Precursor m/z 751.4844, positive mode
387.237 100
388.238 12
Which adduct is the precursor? [2M+Na]+. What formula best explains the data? C19H32N4O3. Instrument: Bruker timsTOF Pro 2. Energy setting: 40 eV. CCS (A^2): 258.7.
